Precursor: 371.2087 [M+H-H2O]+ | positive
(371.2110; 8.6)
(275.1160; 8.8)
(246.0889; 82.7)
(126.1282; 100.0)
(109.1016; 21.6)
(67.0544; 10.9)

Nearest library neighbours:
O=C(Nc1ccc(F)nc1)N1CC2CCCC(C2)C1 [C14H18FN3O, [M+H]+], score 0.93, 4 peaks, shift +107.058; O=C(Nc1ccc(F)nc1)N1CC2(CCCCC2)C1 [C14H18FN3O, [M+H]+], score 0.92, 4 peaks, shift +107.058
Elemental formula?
C20H28N4O4
Exercise: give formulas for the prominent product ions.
246.0889 C12H12N3O3+; 126.1282 C8H16N+; 109.1016 C8H13+; 67.0544 C5H7+
Which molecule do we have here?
1-[(1-hydroxycycloheptyl)methyl]-3-[2-(morpholin-4-yl)-1,3-benzoxazol-6-yl]urea
Structure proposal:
O=C(NCC1(O)CCCCCC1)Nc1ccc2nc(N3CCOCC3)oc2c1
Instrument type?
Orbitrap ID-X
Collision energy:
NCE 30%
